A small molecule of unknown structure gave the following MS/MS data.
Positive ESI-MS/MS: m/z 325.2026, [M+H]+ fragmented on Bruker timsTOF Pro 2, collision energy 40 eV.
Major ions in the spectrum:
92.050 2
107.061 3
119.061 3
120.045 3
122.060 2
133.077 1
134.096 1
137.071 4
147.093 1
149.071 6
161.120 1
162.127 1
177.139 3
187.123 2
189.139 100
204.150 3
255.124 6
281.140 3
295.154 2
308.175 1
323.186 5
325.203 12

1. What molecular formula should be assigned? C19H24N4O
2. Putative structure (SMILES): Cc1ccc(C(=O)NCc2ccc(N3CCC(C)CC3)nc2)cn1
